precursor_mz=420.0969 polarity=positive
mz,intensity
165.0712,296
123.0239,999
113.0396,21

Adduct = [M+H]+
Neutral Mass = 419.0896
Formula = C21H23BrFNO2
Fragments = 165.0712 C10H10FO+, 123.0239 C7H4FO+
Groups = ketone, alcohol, tertiary amine, benzene ring, piperidine, aryl fluoride, aryl bromide
Smiles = C1(O)(c2ccc(Br)cc2)CCN(CCCC(=O)c2ccc(F)cc2)CC1
Name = bromperidol
Instrument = Orbitrap ID-X
Collision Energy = NCE 60%
